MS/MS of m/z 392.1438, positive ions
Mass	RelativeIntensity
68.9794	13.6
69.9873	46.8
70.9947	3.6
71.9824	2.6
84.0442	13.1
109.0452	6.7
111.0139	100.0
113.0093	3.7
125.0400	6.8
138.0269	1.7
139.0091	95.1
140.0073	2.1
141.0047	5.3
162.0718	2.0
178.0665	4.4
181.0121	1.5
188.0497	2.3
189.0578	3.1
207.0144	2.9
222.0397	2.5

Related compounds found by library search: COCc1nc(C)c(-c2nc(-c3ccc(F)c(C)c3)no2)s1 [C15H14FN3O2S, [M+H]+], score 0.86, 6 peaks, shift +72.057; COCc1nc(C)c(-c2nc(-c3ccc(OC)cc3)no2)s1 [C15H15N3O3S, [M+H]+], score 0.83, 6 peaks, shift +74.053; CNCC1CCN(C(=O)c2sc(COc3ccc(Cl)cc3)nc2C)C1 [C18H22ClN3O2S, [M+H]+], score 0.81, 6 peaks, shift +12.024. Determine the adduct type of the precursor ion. [M+H]+. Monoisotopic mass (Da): 391.1366. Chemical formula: C19H22FN3O3S. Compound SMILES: Cc1nc(COc2ccc(F)cc2)sc1C(=O)NC1CCN(C(C)C)C1=O. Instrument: Bruker timsTOF Pro 2. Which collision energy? 60 eV. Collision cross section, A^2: 201.4.
